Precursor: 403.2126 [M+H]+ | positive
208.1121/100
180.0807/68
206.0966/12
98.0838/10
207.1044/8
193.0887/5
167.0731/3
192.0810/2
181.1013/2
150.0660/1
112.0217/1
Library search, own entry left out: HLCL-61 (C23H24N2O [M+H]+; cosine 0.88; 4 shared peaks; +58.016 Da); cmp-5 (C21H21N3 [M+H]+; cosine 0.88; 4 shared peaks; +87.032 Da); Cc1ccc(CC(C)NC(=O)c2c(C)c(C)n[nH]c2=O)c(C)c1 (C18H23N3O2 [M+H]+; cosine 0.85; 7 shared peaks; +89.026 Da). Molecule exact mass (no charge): 402.2056. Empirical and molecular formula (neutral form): C24H26N4O2. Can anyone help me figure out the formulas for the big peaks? 208.1121 C15H14N+; 207.1044 C15H13N+; 206.0966 C15H12N+; 193.0887 C14H11N+; 180.0807 C13H10N+. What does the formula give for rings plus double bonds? 14. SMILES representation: c1(C(c2ccc3c(c2)CCC3)N(CC)C(=O)c2cc3n(n2)CCCO3)cccnc1. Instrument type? Orbitrap ID-X. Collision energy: 60% (normalized).
